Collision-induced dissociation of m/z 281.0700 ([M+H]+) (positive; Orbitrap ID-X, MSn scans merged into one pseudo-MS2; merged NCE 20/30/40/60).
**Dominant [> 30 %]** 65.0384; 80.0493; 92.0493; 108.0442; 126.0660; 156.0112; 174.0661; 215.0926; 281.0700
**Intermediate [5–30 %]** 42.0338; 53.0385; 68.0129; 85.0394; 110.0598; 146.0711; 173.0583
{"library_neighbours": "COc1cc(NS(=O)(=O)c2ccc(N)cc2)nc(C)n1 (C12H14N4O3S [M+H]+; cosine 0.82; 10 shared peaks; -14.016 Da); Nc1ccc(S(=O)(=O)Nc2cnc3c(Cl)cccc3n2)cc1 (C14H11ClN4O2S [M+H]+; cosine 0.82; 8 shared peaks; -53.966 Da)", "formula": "C11H12N4O3S", "smiles": "COc1cc(NS(=O)(=O)c2ccc(N)cc2)ncn1", "name": "sulfamonomethoxine"}
